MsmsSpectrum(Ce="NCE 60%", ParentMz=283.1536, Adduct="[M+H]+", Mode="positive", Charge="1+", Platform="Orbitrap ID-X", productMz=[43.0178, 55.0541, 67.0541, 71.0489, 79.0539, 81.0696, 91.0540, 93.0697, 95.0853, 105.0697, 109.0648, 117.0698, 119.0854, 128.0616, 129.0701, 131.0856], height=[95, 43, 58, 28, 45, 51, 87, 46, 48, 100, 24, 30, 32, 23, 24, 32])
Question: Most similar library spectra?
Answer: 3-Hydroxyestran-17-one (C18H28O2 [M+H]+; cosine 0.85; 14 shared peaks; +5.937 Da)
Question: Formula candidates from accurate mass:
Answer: C13H24F2O2S (-0.7 ppm), C15H22O5 (-1.4 ppm), C11H18F4N4 (-1.5 ppm); 10 CHNOPSFCl formulas within 5 ppm
Question: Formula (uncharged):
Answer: C15H22O5
Question: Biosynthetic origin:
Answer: Terpenoids; Sesquiterpenoids; Arteminisin
Question: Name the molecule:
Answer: artemisinin
Question: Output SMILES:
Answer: CC1CCC2C(C)C(=O)OC3OC4(C)CCC1C32OO4
